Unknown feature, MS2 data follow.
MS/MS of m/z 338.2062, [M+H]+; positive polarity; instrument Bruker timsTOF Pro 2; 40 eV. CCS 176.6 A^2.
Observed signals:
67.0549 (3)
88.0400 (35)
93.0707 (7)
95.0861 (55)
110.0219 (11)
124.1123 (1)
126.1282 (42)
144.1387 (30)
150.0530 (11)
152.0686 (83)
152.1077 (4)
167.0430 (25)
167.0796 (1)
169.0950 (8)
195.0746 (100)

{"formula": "C15H26F3N3O2", "smiles": "CN(CC1CCCCC1O)C(=O)NC1CCN(CC(F)(F)F)C1"}
